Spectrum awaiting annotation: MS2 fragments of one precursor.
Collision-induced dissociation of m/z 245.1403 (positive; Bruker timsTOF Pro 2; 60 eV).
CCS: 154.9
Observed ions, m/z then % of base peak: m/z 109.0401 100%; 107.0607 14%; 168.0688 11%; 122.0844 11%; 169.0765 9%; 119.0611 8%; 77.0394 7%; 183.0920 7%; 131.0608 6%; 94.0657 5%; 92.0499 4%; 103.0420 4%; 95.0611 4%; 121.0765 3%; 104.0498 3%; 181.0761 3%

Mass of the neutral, [M+H]+ basis: 245.1403 - 1.0073 = 244.1330 Da
There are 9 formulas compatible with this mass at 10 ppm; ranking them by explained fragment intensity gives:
C13H16N4O +2.5 ppm, 95%
C11H21N2O2P -4.3 ppm, 74%
C10H17FN4O2 -2.2 ppm, 73%
C5H18ClFN8 +1.3 ppm, 69%
Record: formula C13H16N4O; mass accuracy +2.5 ppm; RDBE 8; chosen by fragment support.
Observed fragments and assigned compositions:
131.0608 C8H7N2+, loss of C5H10N2O
122.0844 C7H10N2+, loss of C6H7N2O
119.0611 C7H7N2+, loss of C6H10N2O
109.0401 C5H5N2O+, loss of C8H12N2
94.0657 C6H8N+, loss of C7H9N3O
92.0499 C6H6N+, loss of C7H11N3O
77.0394 C6H5+, loss of C7H12N4O; phenyl
Which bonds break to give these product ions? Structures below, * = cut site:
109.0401 *C(=O)c1cc(C)n[nH]1
94.0657 *Nc1ccccc1*
92.0499 *Nc1ccccc1*
77.0394 *c1ccccc1*
Assigned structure Cc1cc(C(=O)Nc2ccccc2N(C)C)[nH]n1; molecular formula C13H16N4O.
